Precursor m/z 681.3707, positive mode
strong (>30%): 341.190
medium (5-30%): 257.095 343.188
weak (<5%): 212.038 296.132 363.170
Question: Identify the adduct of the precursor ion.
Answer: [2M+H]+
Question: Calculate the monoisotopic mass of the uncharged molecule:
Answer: 340.1821
Question: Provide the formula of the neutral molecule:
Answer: C17H28N2O3S
Question: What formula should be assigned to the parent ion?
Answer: C34H57N4O6S2+
Question: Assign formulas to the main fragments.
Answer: 257.095 C11H17N2O3S+
Question: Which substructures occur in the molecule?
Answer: amide, sulfonamide, benzene ring
Question: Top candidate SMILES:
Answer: CC(C(=O)NC(C)C(C)(C)C)c1ccc(S(=O)(=O)N(C)C)cc1
Question: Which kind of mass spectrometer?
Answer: Bruker timsTOF Pro 2
Question: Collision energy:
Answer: 40 eV
Question: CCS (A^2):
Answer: 261.3
